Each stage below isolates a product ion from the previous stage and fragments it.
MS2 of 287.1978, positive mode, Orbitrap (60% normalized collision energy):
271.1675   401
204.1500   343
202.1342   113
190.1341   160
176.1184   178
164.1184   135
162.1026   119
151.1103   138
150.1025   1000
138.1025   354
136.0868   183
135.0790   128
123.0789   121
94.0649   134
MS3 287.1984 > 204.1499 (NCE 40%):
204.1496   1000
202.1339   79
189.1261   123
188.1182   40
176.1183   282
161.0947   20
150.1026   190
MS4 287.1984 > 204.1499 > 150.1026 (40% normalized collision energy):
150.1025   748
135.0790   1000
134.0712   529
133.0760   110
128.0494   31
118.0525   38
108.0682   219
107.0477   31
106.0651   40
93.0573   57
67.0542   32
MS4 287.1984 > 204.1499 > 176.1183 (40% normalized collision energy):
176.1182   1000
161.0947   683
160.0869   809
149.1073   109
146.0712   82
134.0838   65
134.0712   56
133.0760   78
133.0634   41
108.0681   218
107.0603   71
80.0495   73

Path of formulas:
C15H23N6+ -(C3H5N3)-> C12H18N3+ -(C4H6)-> C8H12N3+
C15H23N6+ -(C3H5N3)-> C12H18N3+ -(C2H4)-> C10H14N3+
Which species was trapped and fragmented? [M+H]+
From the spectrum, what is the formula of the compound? C15H22N6
Annotated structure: Cc1nc(C2CCCN(c3cc(C(C)C)ncn3)C2)n[nH]1
